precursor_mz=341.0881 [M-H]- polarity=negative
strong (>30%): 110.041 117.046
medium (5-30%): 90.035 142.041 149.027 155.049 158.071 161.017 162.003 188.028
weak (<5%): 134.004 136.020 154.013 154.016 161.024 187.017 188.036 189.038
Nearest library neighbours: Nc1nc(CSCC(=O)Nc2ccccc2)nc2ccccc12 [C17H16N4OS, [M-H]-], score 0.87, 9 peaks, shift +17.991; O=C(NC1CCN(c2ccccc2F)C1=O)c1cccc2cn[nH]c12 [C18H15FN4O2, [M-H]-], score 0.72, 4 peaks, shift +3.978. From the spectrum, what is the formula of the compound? C17H15FN4OS. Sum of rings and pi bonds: 12. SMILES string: c1ccc(F)cc1NC(=O)CSCc1nc(N)c2ccccc2n1. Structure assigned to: 2-{[(4-aminoquinazolin-2-yl)methyl]sulfanyl}-N-(3-fluorophenyl)acetamide. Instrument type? Bruker timsTOF Pro 2. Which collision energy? 60 eV. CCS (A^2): 177.5.
